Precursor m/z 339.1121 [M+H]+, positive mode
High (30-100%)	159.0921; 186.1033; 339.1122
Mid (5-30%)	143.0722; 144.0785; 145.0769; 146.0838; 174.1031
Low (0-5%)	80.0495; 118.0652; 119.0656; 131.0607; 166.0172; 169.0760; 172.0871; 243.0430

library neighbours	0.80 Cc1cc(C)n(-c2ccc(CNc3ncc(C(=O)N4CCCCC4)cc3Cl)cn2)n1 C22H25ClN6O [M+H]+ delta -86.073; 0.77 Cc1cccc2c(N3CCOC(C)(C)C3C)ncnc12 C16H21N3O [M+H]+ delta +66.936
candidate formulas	C17H15ClN6 (+0.4 ppm), C10H21ClF2N2O6 (-2.4 ppm), C11H19FN4O5S (-3.5 ppm), C11H20Cl2N6O2 (+6.9 ppm), C10H20ClN6O3P (+7.5 ppm); 80 CHNOPSFCl formulas within 10 ppm
formula	C17H15ClN6
fragments	186.1033 C11H12N3+, 174.1031 C10H12N3+, 172.0871 C10H10N3+, 169.0760 C11H9N2+, 166.0172 C7H5ClN3+, 80.0495 C5H6N+
smiles	Cc1cc(C)n(-c2ccc(CNc3ncc(C#N)cc3Cl)cn2)n1
name	5-chloro-6-({[6-(3,5-dimethyl-1H-pyrazol-1-yl)pyridin-3-yl]methyl}amino)pyridine-3-carbonitrile
instrument	Bruker timsTOF Pro 2
collision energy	20/40/60 eV combined
ccs	187.5
